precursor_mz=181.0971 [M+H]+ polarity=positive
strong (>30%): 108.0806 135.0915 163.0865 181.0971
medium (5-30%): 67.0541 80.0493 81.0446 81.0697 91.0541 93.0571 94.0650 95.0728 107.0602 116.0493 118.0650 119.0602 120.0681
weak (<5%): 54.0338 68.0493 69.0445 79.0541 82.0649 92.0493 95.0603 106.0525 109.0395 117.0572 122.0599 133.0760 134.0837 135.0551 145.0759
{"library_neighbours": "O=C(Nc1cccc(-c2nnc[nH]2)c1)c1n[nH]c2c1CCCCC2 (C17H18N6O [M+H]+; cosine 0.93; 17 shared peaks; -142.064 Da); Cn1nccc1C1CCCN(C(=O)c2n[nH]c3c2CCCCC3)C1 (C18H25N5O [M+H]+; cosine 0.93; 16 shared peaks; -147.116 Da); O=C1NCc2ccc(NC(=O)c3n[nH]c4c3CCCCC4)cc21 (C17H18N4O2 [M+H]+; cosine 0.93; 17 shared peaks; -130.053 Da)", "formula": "C9H12N2O2", "smiles": "O=C(O)c1n[nH]c2c1CCCCC2", "instrument": "Orbitrap ID-X", "collision_energy": "45% (normalized)"}
